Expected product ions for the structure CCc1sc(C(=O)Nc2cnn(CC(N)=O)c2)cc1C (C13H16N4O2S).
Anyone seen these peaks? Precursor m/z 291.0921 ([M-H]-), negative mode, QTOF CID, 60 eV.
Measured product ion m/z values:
+++ [above 30% of base peak]	70.9966 / 108.0200 [C4H2N3O-] / 110.0193 [C6H6S-] / 125.0420 [C7H9S-]
++ [5-30%]	80.9807 / 96.0037 [C5H4S-] / 107.0142 / 109.0112 [C6H5S-]
Ion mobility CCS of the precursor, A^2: 176.8
